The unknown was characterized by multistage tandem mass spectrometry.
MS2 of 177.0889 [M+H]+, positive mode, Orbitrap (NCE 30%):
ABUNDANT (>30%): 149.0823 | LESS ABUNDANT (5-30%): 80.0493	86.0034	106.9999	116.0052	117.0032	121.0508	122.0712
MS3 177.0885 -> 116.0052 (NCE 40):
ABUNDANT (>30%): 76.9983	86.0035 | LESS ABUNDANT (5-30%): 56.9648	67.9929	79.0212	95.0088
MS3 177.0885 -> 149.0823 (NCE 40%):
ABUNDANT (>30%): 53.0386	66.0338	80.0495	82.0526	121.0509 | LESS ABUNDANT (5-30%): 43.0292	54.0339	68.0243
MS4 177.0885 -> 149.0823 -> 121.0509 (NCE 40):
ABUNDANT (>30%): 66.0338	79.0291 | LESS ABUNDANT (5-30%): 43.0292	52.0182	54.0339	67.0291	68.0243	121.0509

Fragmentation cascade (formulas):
C7H9N6+ -(N2)-> C7H9N4+ -(C2H4)-> C5H5N4+
FORMULA: C7H8N6
SMILES: C1Cc2[nH]nc(-c3nn[nH]n3)c2C1
